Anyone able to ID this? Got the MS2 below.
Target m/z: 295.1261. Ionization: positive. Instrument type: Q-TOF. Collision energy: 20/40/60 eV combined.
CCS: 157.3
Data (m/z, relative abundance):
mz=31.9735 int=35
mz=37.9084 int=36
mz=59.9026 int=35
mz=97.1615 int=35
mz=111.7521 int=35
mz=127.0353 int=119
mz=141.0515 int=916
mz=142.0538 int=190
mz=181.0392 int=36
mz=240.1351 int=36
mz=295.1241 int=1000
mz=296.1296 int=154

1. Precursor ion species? [M+H-CH3OH]+
2. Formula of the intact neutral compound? C16H20F2N2O3
3. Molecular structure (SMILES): COC(=O)N1CCC(NC(=O)CCc2cccc(F)c2F)CC1
